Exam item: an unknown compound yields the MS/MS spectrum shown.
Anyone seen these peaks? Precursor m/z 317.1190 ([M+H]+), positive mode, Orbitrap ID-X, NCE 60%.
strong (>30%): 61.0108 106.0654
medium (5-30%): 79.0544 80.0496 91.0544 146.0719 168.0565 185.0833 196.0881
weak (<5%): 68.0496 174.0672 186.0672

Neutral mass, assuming [M+H]+: 317.1190 - 1.0073 = 316.1117 Da.
How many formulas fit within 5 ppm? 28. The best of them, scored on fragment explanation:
C11H17FN6O2S -0.2 ppm, 88%
C12H21N4O2PS -1.8 ppm, 84%
C13H21ClN4OS -2.3 ppm, 82%
C14H16N6OS +3.5 ppm, 100%
Assigned: C14H16N6OS; ppm error +3.5; rings + double bonds 10.
Going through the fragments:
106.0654 C7H8N+, loss of C7H9N5OS
91.0544 C7H7+, loss of C7H10N6OS
80.0496 C5H6N+, loss of C9H11N5OS
79.0544 C6H7+, loss of C8H10N6OS
61.0108 C2H5S+, loss of C12H12N6O
Structural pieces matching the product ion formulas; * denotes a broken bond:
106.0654 *CCC(*)n1cccc1
80.0496 *C(*)n1cccc1
Assigned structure CSCCC(C(=O)Nc1ccn2nnnc2c1)n1cccc1; molecular formula C14H16N6OS.
